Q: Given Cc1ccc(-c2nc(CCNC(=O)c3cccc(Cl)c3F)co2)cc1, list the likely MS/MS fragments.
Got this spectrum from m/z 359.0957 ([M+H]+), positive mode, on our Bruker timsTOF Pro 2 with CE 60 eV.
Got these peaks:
mz[69.034]=9 mz[91.054]=20(C7H7+) mz[118.066]=100(C8H8N+) mz[119.050]=8 mz[128.991]=34(C6H3ClF+) mz[156.986]=43(C7H3ClFO+)
Ion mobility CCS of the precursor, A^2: 183.1
